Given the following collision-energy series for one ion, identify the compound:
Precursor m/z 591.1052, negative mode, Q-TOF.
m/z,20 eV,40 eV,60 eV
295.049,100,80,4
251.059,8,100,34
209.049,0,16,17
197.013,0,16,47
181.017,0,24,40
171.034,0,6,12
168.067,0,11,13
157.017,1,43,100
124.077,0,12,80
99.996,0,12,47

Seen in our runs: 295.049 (C13H12ClN2O4-) tops the low-energy scan, 157.017 (C6H6ClN2O-) tops the high-energy scan.
Q: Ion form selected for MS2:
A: [2M-H]-
Q: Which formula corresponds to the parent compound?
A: C13H13ClN2O4
Q: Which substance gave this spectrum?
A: 5-{[1-(4-chloro-1H-pyrrol-2-yl)-N-methylformamido]methyl}-2-methylfuran-3-carboxylic acid
Q: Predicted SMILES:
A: Cc1oc(CN(C)C(=O)c2cc(Cl)c[nH]2)cc1C(=O)O
